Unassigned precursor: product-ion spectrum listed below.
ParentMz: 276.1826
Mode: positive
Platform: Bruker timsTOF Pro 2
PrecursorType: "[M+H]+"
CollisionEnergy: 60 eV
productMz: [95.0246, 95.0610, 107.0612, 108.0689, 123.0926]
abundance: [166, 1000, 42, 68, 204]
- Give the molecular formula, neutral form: C14H21N5O
- Record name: N-[1-(1-ethyl-1H-imidazol-2-yl)ethyl]-1-(propan-2-yl)-1H-pyrazole-3-carboxamide
- Predicted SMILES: CCn1ccnc1C(C)NC(=O)c1ccn(C(C)C)n1
